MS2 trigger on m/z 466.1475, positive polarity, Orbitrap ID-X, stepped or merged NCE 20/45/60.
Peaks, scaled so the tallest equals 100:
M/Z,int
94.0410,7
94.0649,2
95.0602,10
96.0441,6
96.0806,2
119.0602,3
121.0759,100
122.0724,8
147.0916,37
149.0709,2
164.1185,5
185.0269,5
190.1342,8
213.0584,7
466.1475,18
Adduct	[M+H]+
Formula	C21H27N3O5S2
Smiles	O=S1(=O)CC(N2CCN(c3ccccn3)CC2)C(S(=O)(=O)c2ccc(OCC)cc2)C1
